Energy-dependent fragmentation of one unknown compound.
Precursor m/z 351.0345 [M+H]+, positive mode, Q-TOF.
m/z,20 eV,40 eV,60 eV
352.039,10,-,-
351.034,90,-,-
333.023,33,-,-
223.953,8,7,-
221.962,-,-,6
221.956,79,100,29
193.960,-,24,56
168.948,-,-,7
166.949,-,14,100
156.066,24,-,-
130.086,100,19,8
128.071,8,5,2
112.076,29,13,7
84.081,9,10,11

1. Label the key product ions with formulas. 333.023 C15H14BrN2O2+, 221.956 C9H5BrNO+, 193.960 C8H5BrN+, 156.066 C7H10NO3+, 130.086 C6H12NO2+, 112.076 C6H10NO+, 84.081 C5H10N+
2. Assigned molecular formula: C15H15BrN2O3
3. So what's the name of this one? 1-(6-bromo-1H-indole-2-carbonyl)piperidine-3-carboxylic acid
4. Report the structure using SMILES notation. O=C(O)C1CCCN(C(=O)c2cc3ccc(Br)cc3[nH]2)C1
